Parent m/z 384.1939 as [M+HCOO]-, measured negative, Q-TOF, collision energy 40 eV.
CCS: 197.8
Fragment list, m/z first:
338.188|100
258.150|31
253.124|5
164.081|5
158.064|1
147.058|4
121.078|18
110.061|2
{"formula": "C20H25N3O2", "smiles": "O=C(NC(CC1CCOC1)c1ccccc1)C1CCn2cncc2C1"}
